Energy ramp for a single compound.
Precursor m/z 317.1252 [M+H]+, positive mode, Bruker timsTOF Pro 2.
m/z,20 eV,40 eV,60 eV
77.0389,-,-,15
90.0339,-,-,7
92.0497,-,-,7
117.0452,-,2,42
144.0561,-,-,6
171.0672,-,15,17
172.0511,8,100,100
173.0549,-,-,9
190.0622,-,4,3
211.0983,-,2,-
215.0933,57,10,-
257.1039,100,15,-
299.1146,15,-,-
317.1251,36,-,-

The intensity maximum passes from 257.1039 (C13H13N4O2+) at low energy to 172.0511 (C9H6N3O+) at high energy.
Product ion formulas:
299.1146 C15H15N4O3+; 257.1039 C13H13N4O2+; 215.0933 C11H11N4O+; 172.0511 C9H6N3O+; 171.0672 C9H7N4+; 77.0389 C6H5+
Top-ranked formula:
C15H16N4O4
Give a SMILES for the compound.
O=C(O)CC1COCCN1C(=O)c1ncn(-c2ccccc2)n1
